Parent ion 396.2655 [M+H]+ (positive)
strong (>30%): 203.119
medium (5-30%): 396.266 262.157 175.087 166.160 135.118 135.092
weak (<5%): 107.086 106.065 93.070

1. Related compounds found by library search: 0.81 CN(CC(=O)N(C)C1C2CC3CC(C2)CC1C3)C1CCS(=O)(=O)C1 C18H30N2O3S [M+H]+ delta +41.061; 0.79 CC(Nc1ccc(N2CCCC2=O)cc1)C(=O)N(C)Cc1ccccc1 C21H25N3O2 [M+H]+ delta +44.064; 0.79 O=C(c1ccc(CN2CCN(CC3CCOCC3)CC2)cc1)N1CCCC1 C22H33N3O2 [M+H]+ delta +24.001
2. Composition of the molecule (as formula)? C24H33N3O2
3. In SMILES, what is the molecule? CCN1C(=O)CCC(C(=O)N(C)C2C3CC4CC(C3)CC2C4)C1c1ccncc1
4. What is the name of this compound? (2S,3S)-N-(adamantan-2-yl)-1-ethyl-N-methyl-6-oxo-2-(pyridin-4-yl)piperidine-3-carboxamide
5. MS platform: Bruker timsTOF Pro 2
6. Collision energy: 40 eV
7. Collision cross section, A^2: 204.1
